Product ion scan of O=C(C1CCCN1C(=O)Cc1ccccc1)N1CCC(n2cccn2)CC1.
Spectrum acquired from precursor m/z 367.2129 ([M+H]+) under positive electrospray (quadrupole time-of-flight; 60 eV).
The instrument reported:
High [30-100%]: 91.0552 [C7H7+]; 70.0661 [C4H8N+]
Mid [5-30%]: 84.0813 [C5H10N+]
Low [0-5%]: 216.1026 [C13H14NO2+]
CCS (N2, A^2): 181.6
